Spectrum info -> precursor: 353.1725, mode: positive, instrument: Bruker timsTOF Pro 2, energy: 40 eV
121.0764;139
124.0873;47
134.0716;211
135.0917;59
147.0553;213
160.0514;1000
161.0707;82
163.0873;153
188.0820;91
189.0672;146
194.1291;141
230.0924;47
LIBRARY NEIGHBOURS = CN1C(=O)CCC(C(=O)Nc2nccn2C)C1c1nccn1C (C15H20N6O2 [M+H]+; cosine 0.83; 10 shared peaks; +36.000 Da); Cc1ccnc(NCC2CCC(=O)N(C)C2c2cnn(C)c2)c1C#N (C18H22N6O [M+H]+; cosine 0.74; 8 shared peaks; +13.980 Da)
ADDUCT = [M+H]+
FORMULA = C18H20N6O2
FRAGMENTS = 160.0514 C8H6N3O+, 147.0553 C8H7N2O+, 134.0716 C7H8N3+
GROUPS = amide; lactam; benzene ring; imidazole; pyrazole
SMILES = CN1C(=O)CCC(C(=O)Nc2nc3ccccc3[nH]2)C1c1ccnn1C
